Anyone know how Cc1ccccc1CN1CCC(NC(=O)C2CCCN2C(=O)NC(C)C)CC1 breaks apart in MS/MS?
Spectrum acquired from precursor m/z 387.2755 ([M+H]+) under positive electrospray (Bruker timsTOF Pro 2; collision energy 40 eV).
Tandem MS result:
abundant [over 30%]:
105.0706, 302.2230
less abundant [5 to 30%]:
70.0655, 174.1284, 188.1442, 205.1709
low abundance [up to 5%]:
82.0656, 115.0872, 155.1186, 186.1280
Ion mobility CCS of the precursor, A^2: 198.3
